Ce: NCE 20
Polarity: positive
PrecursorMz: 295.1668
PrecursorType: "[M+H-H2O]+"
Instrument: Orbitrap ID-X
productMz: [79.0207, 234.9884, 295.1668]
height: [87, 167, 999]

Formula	C16H20N6O
